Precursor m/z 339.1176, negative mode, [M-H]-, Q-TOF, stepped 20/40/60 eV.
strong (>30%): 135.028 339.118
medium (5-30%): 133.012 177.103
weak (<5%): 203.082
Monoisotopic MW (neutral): 340.1245
Possible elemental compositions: C19H20N2O2S (+1.0 ppm), C11H25ClN6S2 (-6.4 ppm), C13H25ClN2O4S (+7.4 ppm), C15H26ClFO3S (-7.8 ppm), C12H21FN2O8 (-9.8 ppm); 70 CHNOPSFCl formulas within 10 ppm
Neutral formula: C19H20N2O2S
What's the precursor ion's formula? C19H19N2O2S-
Q: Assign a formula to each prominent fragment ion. 177.103 C10H13N2O-; 135.028 C8H7S-; 133.012 C8H5S-
Connectivity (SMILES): c1(C)cccc(C(=O)NCCNC(=O)C2CSc3ccccc32)c1
